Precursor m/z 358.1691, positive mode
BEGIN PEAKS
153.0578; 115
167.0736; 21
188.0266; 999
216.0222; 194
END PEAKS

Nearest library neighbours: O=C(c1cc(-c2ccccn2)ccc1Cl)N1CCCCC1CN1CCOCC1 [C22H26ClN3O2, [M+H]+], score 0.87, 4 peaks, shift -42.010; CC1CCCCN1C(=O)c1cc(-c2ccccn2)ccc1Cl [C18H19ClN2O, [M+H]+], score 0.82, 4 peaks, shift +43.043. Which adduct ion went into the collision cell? [M+H]+. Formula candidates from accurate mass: C20H24ClN3O (+2.9 ppm), C21H19N5O (+8.0 ppm), C14H29ClFN3O2S (-9.7 ppm); 53 CHNOPSFCl formulas within 10 ppm. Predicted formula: C20H24ClN3O. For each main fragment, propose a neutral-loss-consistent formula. 216.0222 C12H7ClNO+; 188.0266 C11H7ClN+; 153.0578 C11H7N+. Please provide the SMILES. CN(C)CC1CCCCN1C(=O)c1cc(-c2ccccn2)ccc1Cl. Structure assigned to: ({1-[2-chloro-5-(pyridin-2-yl)benzoyl]piperidin-2-yl}methyl)dimethylamine. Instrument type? Bruker timsTOF Pro 2. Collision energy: 60 eV. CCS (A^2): 186.4.
